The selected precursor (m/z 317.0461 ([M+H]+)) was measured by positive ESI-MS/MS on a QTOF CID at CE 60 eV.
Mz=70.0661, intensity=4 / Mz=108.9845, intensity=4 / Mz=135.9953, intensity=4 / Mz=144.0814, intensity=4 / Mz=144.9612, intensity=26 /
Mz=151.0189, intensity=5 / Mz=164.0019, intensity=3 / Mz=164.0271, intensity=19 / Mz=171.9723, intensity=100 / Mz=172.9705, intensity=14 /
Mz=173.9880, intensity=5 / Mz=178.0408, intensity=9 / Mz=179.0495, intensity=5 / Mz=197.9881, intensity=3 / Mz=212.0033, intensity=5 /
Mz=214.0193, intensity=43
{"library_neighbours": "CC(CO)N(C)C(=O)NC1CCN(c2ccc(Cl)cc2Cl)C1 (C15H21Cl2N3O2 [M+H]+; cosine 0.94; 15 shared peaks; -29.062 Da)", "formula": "C13H14Cl2N2O3", "smiles": "O=C(CO)NC1CCCN(c2ccc(Cl)cc2Cl)C1=O", "name": "N-[1-(2,4-dichlorophenyl)-2-oxopiperidin-3-yl]-2-hydroxyacetamide"}
